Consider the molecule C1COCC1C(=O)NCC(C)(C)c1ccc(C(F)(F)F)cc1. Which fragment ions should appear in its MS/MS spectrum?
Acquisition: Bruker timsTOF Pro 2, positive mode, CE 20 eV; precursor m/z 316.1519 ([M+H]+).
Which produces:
99.0447 0.217
159.0421 0.061
201.0893 0.127
218.1160 0.655
256.1341 0.062
276.1404 0.400
296.1465 0.213
316.1526 1.000
CCS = 169.9
